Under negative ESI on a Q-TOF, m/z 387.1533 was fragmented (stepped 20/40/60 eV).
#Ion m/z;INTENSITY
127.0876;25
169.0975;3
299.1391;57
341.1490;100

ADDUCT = [M+HCOO]-
FORMULA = C17H21F3N2O2
FRAGMENTS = 341.1490 C17H20F3N2O2-, 127.0876 C6H11N2O-
SMILES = CC(=O)N1CCCC(C(=O)NCc2ccc(C(F)(F)F)cc2C)C1
